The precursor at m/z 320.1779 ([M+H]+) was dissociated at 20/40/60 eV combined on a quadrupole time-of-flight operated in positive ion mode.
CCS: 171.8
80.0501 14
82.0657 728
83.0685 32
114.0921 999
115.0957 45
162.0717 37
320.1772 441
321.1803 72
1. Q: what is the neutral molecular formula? C17H22FN3O2
2. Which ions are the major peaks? 162.0717 C10H9FN+, 114.0921 C6H12NO+, 82.0657 C5H8N+
3. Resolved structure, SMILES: COC1CC(C(=O)NCCc2c[nH]c3cc(F)ccc23)N(C)C1
